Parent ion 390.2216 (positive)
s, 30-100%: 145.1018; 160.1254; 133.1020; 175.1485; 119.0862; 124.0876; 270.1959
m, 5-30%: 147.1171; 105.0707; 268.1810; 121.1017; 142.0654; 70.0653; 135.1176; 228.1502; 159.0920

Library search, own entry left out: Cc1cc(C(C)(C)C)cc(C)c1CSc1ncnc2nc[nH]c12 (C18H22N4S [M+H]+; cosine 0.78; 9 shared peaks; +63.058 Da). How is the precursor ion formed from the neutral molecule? [M+H]+. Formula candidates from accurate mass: C21H31N3O2S (+1.6 ppm), C19H36NO3PS (-2.6 ppm), C14H28FN9OS (+5.6 ppm), C13H32FN5O5S (+9.0 ppm); 61 CHNOPSFCl formulas within 10 ppm. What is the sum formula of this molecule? C21H31N3O2S. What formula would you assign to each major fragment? 175.1485 C13H19+, 160.1254 C12H16+, 145.1018 C11H13+, 124.0876 C6H10N3+, 119.0862 C9H11+. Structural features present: sulfone; benzene ring. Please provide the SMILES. Cc1cc(C(C)(C)C)cc(C)c1CS(=O)(=O)c1nnc(C(C)C)n1C1CC1. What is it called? 3-[(4-tert-butyl-2,6-dimethylphenyl)methanesulfonyl]-4-cyclopropyl-5-(propan-2-yl)-4H-1,2,4-triazole. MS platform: Bruker timsTOF Pro 2. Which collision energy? 60 eV. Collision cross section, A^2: 196.5.
